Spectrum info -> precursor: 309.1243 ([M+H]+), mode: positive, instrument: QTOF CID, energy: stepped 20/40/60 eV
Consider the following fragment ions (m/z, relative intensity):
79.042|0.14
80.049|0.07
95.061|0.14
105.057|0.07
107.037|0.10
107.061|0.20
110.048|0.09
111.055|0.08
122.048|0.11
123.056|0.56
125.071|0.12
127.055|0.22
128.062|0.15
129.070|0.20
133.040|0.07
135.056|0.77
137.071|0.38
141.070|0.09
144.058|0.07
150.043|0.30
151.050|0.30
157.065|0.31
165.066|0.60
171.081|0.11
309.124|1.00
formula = C18H16N2O3
groups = amide; methoxy; benzene ring; pyridine
smiles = COc1ncccc1NC(=O)COc1ccc2ccccc2c1
